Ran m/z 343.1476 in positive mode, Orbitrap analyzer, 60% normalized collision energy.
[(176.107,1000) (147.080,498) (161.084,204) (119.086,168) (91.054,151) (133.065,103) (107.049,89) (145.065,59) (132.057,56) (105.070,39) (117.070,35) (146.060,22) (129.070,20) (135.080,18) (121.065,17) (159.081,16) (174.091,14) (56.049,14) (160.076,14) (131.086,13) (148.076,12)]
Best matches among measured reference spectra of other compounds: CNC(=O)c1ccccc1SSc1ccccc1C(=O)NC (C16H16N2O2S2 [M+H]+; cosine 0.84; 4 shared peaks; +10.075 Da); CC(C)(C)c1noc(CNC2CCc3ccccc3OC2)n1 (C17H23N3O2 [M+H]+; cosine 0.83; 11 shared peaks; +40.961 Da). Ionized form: [M+H]+. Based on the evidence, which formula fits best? C19H22N2O2S. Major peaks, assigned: 176.107 C11H14NO+; 161.084 C10H11NO+; 147.080 C10H11O+. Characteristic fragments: 107.049 = hydroxybenzyl; 91.054 = benzyl/tropylium. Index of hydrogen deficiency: 10. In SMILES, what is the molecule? CSc1cccc(NC(=O)CN2CCc3ccc(O)cc3CC2)c1.
